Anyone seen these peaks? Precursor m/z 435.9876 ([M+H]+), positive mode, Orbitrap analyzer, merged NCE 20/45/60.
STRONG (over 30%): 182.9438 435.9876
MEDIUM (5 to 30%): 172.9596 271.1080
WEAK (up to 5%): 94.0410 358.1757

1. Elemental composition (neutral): C18H15BrClN3OS
2. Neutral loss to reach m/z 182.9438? C11H12ClN3S
3. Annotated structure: c1cc(Br)cc(C(=O)N2CCN(c3nc4ccc(Cl)cc4s3)CC2)c1
